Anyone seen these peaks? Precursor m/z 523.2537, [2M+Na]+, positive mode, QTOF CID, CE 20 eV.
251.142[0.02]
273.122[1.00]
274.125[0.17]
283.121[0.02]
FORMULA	C13H18N2O3
